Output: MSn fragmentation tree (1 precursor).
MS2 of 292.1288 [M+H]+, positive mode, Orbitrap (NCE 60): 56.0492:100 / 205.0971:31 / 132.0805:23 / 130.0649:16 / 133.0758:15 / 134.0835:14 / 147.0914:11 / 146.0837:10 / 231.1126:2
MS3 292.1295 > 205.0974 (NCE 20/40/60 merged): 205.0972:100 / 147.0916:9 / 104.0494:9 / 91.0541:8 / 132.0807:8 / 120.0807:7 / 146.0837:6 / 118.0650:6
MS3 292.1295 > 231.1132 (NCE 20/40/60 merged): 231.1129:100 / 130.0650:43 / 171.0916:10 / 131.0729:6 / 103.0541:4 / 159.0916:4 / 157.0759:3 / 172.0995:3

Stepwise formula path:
C14H18N3O4+ -(C3H5NO2)-> C11H13N2O2+
C14H18N3O4+ -(CH3NO2)-> C13H15N2O2+
Question: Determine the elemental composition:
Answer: C14H17N3O4
Question: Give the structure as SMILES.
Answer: NCC1CN(c2ccc(N3CCOCC3=O)cc2)C(=O)O1
